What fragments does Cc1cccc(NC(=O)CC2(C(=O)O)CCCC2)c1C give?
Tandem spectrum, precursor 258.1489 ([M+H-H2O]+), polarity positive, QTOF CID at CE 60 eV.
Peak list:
77.0388 : 100; 79.0543 : 75; 81.0698 : 7; 103.0546 : 54; 105.0705 : 80; 106.0677 : 21; 107.0733 : 29; 120.0811 : 18
CCS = 163.3
